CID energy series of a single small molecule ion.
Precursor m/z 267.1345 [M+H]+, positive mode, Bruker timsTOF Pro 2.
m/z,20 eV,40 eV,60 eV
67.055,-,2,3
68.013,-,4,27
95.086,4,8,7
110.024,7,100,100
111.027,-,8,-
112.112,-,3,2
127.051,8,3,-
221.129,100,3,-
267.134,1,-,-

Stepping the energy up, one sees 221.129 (C12H17N2O2+) lose its lead to 110.024 (C5H4NO2+).
1. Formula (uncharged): C13H18N2O4
2. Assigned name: 4-methyl-1-(5-methyl-1,3-oxazole-4-amido)cyclohexane-1-carboxylic acid
3. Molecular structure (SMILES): C(=O)(O)C1(NC(=O)c2ncoc2C)CCC(C)CC1
